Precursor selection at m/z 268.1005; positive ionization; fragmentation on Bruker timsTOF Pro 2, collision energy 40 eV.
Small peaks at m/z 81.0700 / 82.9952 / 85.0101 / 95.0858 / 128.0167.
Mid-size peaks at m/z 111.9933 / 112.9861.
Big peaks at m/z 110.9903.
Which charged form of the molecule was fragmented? [M+H]+. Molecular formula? C13H17NO3S. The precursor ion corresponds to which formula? C13H18NO3S+. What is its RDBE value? 6. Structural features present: carboxylic acid; amide; thiophene. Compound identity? 2-[(1S,2S)-2-(thiophene-2-amido)cyclohexyl]acetic acid. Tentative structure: O=C(O)CC1CCCCC1NC(=O)c1cccs1.
